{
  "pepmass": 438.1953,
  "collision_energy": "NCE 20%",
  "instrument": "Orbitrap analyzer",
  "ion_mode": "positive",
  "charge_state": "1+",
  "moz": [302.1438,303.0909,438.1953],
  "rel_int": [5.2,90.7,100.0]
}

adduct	[M+H]+
candidate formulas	C23H27N5O2S (-1.2 ppm), C14H26F2N9O3P (+3.6 ppm), C20H34ClFNO4P (-4.1 ppm); 77 CHNOPSFCl formulas within 5 ppm
formula	C23H27N5O2S
smiles	N(C(=O)CSc1nnc(CNC(=O)c2cccc(C)c2)n1C)c1c(C)cccc1CC
